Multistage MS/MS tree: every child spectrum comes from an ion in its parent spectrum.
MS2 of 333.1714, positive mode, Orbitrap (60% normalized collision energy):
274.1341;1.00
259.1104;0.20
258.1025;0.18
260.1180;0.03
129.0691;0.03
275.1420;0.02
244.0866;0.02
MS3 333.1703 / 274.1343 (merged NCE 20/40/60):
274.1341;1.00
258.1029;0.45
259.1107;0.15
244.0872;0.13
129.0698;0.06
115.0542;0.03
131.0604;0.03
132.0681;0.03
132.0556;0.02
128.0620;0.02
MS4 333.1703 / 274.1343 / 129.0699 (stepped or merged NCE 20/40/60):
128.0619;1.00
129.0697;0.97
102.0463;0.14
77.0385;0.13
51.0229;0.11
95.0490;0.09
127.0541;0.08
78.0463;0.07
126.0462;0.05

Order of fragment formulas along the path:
C20H21N4O+, minus C2H5NO gives C18H16N3+
Question: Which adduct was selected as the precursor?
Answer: [M+H]+
Question: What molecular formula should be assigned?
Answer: C20H20N4O
Question: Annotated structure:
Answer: Cc1ccc(-c2nc3n(C)c4ccccc4n3c2CCC(N)=O)cc1
